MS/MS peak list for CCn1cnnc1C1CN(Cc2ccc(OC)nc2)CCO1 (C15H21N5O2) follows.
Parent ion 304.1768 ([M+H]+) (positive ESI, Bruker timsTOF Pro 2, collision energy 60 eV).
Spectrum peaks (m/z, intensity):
65.039	6
67.055	10
77.039	6	C6H5+
78.034	13	C5H4N+
79.019	6	C5H3O+
81.034	3	C5H5O+
92.050	9	C6H6N+
93.058	20	C6H7N+
94.066	88	C6H8N+
95.050	3
122.060	100	C7H8NO+
